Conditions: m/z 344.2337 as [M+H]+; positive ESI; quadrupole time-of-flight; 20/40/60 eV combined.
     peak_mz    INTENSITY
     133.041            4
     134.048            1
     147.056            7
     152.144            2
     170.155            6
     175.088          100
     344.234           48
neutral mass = 343.2260
precursor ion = C20H30N3O2+
fragments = 175.088 C10H11N2O+; 170.155 C10H20NO+; 147.056 C8H7N2O+; 133.041 C7H5N2O+
formula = C20H29N3O2
rdbe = 8
groups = alcohol, urea, pyridine, piperidine
smiles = O=C(Nc1cnc2c(c1)CCCC2)N1CCC(O)C(C2CCCC2)C1
